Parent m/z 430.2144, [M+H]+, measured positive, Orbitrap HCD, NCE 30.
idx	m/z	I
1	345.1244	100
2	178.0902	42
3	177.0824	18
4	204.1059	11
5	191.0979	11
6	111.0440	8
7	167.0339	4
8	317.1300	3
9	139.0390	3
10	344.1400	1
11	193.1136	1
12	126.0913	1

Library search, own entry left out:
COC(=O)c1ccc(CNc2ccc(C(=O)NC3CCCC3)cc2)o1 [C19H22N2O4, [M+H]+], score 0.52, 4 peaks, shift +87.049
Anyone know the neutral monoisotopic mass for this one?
429.2064
Possible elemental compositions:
C24H32NO4P (+0.5 ppm), C16H25F6N7 (-1.0 ppm), C23H28FN3O4 (+1.7 ppm), C19H33ClN5O2P (+2.5 ppm), C15H27N9O6 (-3.0 ppm); 54 CHNOPSFCl formulas within 5 ppm
Neutral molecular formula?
C23H28FN3O4
Tentative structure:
O=C(COc1coc(CN2CCN(c3ccccc3F)CC2)cc1=O)NC1CCCC1
